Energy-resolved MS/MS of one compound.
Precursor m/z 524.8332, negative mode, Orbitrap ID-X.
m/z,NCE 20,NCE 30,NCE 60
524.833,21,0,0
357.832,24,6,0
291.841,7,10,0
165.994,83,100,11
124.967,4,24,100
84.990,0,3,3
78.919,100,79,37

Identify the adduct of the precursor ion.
[M-H]-
Deduce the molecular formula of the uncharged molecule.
C13H6Br2F6N2O2S
Q: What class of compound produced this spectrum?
Thiazoles
Deduced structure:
C(=O)(Nc1c(Br)cc(OC(F)(F)F)cc1Br)c1sc(C)nc1C(F)(F)F
Can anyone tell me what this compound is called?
Thifluzamide
